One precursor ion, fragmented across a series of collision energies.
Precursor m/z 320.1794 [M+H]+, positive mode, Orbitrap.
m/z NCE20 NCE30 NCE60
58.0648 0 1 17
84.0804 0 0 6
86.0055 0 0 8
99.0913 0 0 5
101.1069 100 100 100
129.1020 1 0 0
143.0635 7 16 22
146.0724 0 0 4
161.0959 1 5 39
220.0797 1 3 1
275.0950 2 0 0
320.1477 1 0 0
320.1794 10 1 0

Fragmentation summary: 161.0959 C11H13O+; 143.0635 C6H11N2S+; 101.1069 C5H13N2+; 58.0648 C3H8N+
Empirical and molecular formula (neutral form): C17H25N3OS
SMILES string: CN1CCN(C(=S)NC(=O)c2ccc(C(C)(C)C)cc2)CC1
